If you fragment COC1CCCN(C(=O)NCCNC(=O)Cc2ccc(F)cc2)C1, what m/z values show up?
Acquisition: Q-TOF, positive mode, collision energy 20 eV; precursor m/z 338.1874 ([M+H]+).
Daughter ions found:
| m/z | rel. int. |
|---|---|
| 84.081 | 110 |
| 87.056 | 224 |
| 116.107 | 999 |
| 142.087 | 86 |
| 179.098 | 105 |
| 223.088 | 202 |
| 338.188 | 175 |
